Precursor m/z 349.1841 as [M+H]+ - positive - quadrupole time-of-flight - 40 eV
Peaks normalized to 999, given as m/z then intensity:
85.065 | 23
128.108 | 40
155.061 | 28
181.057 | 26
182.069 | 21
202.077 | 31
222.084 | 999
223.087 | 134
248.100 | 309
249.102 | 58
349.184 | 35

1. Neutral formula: C18H22F2N4O
2. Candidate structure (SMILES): FC(F)c1nc(N2CCN(CC3CCCO3)CC2)c2ccccc2n1
